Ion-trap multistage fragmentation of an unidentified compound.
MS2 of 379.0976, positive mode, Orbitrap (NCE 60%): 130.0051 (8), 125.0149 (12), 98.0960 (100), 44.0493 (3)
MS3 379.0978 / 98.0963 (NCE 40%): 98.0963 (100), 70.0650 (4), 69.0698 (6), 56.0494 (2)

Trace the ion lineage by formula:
C19H21Cl2N2O2+, minus C13H9Cl2NO2 gives C6H12N+
adduct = [M+H]+
formula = C19H20Cl2N2O2
smiles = c1ccc(CC(=O)N2CCC(COc3ccncc3Cl)CC2)c(Cl)c1
